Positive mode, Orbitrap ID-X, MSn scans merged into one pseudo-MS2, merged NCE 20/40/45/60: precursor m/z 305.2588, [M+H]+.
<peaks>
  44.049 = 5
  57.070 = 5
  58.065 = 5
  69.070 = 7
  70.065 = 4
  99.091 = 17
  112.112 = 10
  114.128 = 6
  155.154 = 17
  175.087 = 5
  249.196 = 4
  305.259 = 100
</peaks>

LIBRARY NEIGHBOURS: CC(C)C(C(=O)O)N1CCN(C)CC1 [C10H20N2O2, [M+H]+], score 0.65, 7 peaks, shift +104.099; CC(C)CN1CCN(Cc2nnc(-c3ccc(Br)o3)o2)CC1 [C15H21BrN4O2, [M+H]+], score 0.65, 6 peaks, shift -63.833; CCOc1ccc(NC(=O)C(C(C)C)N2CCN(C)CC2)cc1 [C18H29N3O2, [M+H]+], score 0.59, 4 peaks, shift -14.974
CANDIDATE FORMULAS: C19H32N2O (+0.2 ppm), C16H33FN2O2 (-3.6 ppm)
FORMULA: C19H32N2O
PRECURSOR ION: C19H33N2O+
DIAGNOSTIC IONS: 57.070 = butyl cation
RDBE: 5
SMILES: CC(C)(C)c1ccccc1OCCCCCN1CCNCC1
